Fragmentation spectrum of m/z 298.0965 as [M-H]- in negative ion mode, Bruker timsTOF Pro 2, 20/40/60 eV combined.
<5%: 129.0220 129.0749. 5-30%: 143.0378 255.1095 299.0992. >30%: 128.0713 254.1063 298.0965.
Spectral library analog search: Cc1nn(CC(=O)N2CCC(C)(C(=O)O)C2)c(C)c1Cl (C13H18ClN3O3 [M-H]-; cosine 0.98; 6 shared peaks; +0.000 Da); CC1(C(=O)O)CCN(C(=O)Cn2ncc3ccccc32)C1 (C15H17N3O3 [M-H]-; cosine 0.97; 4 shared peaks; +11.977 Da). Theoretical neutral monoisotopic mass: 299.1037. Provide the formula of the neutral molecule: C13H18ClN3O3. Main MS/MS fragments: 254.1063 C12H17ClN3O-, 143.0378 C6H8ClN2-, 129.0220 C5H6ClN2-, 128.0713 C6H10NO2-. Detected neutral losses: CO2 (carbon dioxide) to 254.1063. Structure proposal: Cc1nn(CC(=O)N2CCCC(C(=O)O)C2)c(C)c1Cl. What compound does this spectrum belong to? 1-[2-(4-chloro-3,5-dimethyl-1H-pyrazol-1-yl)acetyl]piperidine-3-carboxylic acid.
